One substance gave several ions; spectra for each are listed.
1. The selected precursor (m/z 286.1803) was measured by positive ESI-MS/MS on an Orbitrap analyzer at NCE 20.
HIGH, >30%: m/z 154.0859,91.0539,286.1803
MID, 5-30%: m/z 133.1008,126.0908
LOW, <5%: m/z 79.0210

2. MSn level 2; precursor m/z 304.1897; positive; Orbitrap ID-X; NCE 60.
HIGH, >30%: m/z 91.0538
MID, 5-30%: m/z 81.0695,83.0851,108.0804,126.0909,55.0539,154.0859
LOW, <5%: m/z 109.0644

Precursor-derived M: 303.1836 from 286.1803 as [M+H-H2O]+, 303.1824 from 304.1897 as [M+H]+.
What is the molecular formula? C18H25NO3. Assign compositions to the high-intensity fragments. from the [M+H-H2O]+ precursor, 154.0859 C8H12NO2+, 133.1008 C10H13+, 126.0908 C7H12NO+, 91.0539 C7H7+. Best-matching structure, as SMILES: C1CCC(C(=O)NC(C)CCc2ccccc2)C(C(=O)O)C1.
